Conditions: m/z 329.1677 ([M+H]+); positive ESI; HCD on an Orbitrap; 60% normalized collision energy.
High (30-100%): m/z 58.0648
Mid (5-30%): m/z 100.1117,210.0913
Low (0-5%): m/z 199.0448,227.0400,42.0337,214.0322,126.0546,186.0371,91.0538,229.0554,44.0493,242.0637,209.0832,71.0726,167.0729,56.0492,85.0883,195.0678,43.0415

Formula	C19H24N2OS
Fragments	227.0400 C13H9NOS+; 210.0913 C14H12NO+; 199.0448 C12H9NS+; 100.1117 C6H14N+; 58.0648 C3H8N+
Diagnostic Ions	58.0648 = dimethyliminium
Class	Organoheterocyclic compounds > Benzothiazines > Phenothiazines
Smiles	COc1ccc2c(c1)N(CC(C)CN(C)C)c1ccccc1S2
Name	Levomepromazine
